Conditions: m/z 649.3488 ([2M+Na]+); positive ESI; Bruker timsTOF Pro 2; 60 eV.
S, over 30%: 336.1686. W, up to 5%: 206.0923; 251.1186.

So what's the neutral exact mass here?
313.1790
MolecularFormula:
C18H23N3O2
Precursor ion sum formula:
C36H46N6NaO4+
Any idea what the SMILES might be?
c12ccccc1C(NC(=O)CCc1nnc(C(C)C)o1)CCC2
